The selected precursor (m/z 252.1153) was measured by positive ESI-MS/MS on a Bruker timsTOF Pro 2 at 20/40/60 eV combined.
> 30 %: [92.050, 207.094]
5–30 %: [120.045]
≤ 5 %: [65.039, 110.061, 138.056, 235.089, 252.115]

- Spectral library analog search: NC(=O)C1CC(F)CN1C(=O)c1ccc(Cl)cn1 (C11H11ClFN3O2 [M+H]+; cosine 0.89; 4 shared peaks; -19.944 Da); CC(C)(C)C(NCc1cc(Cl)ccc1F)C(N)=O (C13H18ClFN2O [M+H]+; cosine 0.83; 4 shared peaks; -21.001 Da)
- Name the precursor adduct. [M+H]+
- Based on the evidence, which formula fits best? C12H14FN3O2
- Fragment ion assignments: 235.089 C12H12FN2O2+, 207.094 C11H12FN2O+, 120.045 C7H6NO+
- Which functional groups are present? amide, pyridine, pyrrolidine
- Structure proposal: Cc1cccc(C(=O)N2CC(F)CC2C(N)=O)n1
